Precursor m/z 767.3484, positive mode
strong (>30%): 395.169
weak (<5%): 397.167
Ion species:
[2M+Na]+
Elemental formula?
C19H24N4O4
Which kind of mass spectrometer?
Bruker timsTOF Pro 2
Collision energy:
40 eV
Collision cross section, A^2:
264.6
